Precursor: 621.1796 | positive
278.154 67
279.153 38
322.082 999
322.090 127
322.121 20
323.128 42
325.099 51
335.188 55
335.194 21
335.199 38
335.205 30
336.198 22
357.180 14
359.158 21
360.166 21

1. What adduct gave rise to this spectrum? [2M+Na]+
2. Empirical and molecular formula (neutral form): C12H17N3O4S
3. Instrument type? Bruker timsTOF Pro 2
4. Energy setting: 20 eV
5. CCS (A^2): 242.7
